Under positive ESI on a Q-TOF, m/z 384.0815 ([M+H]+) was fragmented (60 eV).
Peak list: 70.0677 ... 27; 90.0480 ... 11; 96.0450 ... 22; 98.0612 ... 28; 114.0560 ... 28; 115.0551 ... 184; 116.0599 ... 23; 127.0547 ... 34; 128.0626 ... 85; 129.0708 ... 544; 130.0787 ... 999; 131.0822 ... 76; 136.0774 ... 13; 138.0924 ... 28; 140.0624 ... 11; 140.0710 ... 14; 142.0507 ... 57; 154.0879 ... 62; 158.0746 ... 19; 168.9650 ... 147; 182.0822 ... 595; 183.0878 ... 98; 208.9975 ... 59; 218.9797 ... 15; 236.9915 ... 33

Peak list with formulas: 236.9915 C11H10BrO+; 208.9975 C10H10Br+; 182.0822 C9H12NO3+; 168.9650 C7H6Br+; 154.0879 C8H12NO2+; 142.0507 C6H8NO3+. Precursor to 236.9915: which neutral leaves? C6H13NO3. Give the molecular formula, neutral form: C17H22BrNO4. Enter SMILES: C(CC(Cc1cccc(Br)c1)C(=O)N1CCC(C(=O)O)C1)OC.
